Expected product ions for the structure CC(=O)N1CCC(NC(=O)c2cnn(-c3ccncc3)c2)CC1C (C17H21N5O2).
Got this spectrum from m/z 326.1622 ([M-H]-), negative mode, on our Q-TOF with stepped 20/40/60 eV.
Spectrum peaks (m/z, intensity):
large [30-100%]	93.046 [C5H5N2-], 117.046 [C7H5N2-], 144.057 [C8H6N3-], 326.163 [C17H20N5O2-]
medium [5-30%]	284.152 [C15H18N5O-], 299.153 [C16H19N4O2-]
Ion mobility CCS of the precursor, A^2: 185.8
